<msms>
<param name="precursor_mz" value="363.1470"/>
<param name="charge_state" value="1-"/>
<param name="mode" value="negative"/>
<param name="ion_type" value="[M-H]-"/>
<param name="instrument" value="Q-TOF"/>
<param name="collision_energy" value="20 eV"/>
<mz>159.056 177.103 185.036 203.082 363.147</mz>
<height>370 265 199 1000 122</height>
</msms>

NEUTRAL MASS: 364.1535
CANDIDATE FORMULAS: C20H20N4O3 (+2.0 ppm), C16H26ClFN2O4 (-6.1 ppm), C15H28F4OS2 (+6.9 ppm), C10H21ClF4N8 (+7.9 ppm); 83 CHNOPSFCl formulas within 10 ppm
FORMULA: C20H20N4O3
FRAGMENTS: 203.082 C11H11N2O2-; 185.036 C10H5N2O2-; 177.103 C10H13N2O-; 159.056 C9H7N2O-
SMILES: CCCNC(=O)c1ccccc1NC(=O)Cc1n[nH]c(=O)c2ccccc12
NAME: 2-[2-(4-oxo-3,4-dihydrophthalazin-1-yl)acetamido]-N-propylbenzamide
